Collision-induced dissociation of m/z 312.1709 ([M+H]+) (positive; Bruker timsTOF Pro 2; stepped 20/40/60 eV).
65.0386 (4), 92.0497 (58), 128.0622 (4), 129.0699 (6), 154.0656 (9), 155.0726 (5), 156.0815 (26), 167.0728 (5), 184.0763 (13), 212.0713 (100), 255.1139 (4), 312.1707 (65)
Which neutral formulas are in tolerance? C18H21N3O2 (+0.8 ppm), C11H21N9S (-1.4 ppm), C15H25ClF3N (+2.8 ppm), C13H21F4N3O (+5.0 ppm), C13H27FNO4P (-8.2 ppm); 25 CHNOPSFCl formulas within 10 ppm
Elemental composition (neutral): C18H21N3O2
Give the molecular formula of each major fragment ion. 212.0713 C13H10NO2+, 184.0763 C12H10NO+, 156.0815 C11H10N+, 154.0656 C11H8N+, 92.0497 C6H6N+
2D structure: CC1CN(C(=O)c2cccc(OCc3cccnc3)c2)CCN1
